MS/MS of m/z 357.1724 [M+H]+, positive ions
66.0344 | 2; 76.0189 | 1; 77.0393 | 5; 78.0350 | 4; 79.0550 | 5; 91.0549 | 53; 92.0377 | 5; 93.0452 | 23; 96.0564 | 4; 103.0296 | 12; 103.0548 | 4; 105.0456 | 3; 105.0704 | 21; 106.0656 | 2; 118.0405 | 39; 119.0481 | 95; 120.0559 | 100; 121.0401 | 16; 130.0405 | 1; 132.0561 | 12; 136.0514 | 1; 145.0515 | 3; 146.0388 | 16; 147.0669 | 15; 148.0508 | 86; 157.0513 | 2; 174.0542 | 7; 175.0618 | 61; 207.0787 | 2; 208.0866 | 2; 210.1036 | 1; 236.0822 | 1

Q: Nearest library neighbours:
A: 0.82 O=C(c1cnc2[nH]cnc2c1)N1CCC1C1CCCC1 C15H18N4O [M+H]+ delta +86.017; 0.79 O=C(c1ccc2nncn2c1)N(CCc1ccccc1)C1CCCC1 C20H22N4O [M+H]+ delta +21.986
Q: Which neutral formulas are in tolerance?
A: C22H20N4O (+4.0 ppm), C13H23F3N4O4 (-5.7 ppm), C13H26ClFN4O4 (+6.9 ppm), C14H19F3N8 (-9.4 ppm); 58 CHNOPSFCl formulas within 10 ppm
Q: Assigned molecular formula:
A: C22H20N4O
Q: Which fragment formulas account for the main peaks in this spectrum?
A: 148.0508 C7H6N3O+; 120.0559 C6H6N3+; 119.0481 C8H7O+
Q: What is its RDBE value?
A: 15
Q: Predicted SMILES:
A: O=C(c1cnc2[nH]cnc2c1)N(CCc1ccccc1)Cc1ccccc1
Q: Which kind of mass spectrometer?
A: Bruker timsTOF Pro 2
Q: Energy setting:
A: 60 eV
